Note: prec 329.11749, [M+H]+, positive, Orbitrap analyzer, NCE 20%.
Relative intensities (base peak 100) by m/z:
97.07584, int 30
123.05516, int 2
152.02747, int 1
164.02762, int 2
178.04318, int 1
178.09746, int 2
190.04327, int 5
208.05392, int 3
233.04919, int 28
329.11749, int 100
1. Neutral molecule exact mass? 328.1106
2. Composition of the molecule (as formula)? C15H16N6OS
3. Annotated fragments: 233.04919 C10H9N4OS+, 190.04327 C9H8N3S+, 97.07584 C5H9N2+
4. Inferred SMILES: Cc1cc(C(=O)NC2CN(c3ncnc4ccsc34)C2)n(C)n1
